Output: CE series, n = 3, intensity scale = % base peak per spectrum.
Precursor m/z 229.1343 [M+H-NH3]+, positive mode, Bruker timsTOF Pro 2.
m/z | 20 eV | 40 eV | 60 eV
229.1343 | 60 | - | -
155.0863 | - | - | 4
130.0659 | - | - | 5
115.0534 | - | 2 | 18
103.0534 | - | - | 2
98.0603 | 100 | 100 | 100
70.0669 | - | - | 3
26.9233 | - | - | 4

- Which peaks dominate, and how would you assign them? 115.0534 C9H7+; 98.0603 C5H8NO+
- Candidate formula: C14H19N3O
- Enter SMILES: NC1c2ccccc2CC1NC(=O)N1CCCC1
- What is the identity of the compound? N-[(1R,2R)-1-amino-2,3-dihydro-1H-inden-2-yl]pyrrolidine-1-carboxamide
